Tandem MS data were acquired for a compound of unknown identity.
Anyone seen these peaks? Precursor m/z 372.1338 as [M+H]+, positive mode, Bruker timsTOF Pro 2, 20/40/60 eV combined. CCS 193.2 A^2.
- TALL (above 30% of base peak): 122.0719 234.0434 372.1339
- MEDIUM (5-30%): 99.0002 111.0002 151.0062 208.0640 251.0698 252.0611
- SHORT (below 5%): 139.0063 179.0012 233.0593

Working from [M+H]+: M = 372.1338 - 1.0073 = 371.1265 Da.
Elemental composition C17H18ClN7O (+1.0 ppm, RDBE 12), picked from 97 formulas within 10 ppm.
Proposed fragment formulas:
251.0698 C11H12ClN4O+, loss of C6H7N3
234.0434 C11H9ClN3O+, loss of C6H10N4
208.0640 C10H11ClN3+, loss of C7H8N4O
122.0719 C6H8N3+, loss of C11H11ClN4O
111.0002 C6H4Cl+, loss of C11H15N7O
Likely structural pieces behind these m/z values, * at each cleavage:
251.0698 *NC(=O)c1nc(CC)n(-c2ccccc2Cl)n1
234.0434 *C(=O)c1nc(CC)n(-c2ccccc2Cl)n1
208.0640 *c1nc(CC)n(-c2ccccc2Cl)n1
122.0719 *C1CCCn2ncnc21
Result: 1-(2-chlorophenyl)-5-ethyl-N-{5H,6H,7H,8H-[1,2,4]triazolo[1,5-a]pyridin-8-yl}-1H-1,2,4-triazole-3-carboxamide | C17H18ClN7O | C1(NC(=O)c2nc(CC)n(-c3ccccc3Cl)n2)CCCn2ncnc21
